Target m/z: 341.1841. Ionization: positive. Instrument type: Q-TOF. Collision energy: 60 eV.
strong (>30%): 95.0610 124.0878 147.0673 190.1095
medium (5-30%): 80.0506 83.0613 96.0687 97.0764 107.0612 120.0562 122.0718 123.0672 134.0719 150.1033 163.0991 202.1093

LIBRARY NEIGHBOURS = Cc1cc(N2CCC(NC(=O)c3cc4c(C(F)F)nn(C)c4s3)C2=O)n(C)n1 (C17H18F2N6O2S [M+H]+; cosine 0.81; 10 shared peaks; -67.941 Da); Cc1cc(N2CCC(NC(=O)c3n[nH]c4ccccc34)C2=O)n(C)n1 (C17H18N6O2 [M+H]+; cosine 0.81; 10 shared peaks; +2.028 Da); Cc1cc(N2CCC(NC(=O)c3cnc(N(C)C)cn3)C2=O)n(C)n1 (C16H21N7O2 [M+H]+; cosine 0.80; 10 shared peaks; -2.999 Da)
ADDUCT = [M+H]+
NEUTRAL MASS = 340.1760
FORMULA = C16H20N8O
GROUPS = lactam; pyrazole; pyrimidine
SMILES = Cc1cc(N2CCC(Nc3nc(C)nc4c3cnn4C)C2=O)n(C)n1
